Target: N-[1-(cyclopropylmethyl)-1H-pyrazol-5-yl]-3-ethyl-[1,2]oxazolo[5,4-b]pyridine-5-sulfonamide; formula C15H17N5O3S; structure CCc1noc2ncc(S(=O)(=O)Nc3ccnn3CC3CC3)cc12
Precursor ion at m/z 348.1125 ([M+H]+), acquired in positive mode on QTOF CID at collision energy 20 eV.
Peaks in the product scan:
# strong (> 30 %)
348.113,320.082,294.065,266.034
# medium (5–30 %)
137.095,96.056
# weak (≤ 5 %)
122.073,121.039,146.004
Ion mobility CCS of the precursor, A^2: 185.4
